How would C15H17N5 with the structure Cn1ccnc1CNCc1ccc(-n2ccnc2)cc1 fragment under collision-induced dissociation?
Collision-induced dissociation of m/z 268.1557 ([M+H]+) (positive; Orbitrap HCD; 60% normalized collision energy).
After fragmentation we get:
54.034 (133)
69.044 (41)
83.060 (70)
95.060 (1000)
103.054 (129)
105.057 (57)
130.065 (413)
144.068 (33)
145.076 (47)
157.076 (323)
158.084 (215)
172.087 (92)
